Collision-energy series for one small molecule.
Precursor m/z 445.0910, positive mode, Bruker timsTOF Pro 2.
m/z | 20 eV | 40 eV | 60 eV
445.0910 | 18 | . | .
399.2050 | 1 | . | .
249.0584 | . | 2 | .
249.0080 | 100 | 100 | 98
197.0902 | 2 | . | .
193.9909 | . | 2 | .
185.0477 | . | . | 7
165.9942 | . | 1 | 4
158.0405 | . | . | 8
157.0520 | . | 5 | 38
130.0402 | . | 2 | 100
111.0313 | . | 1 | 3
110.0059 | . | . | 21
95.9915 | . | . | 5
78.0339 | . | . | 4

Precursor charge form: [M+H]+. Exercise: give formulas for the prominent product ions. 249.0080 C9H5N4O3S+; 110.0059 C5H4NS+. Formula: C16H15F3N6O4S. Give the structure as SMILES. CN(C(=O)c1ccc2c(c1)S(=O)(=O)Nc1ncnn1-2)C1CCN(CC(F)(F)F)C1=O.
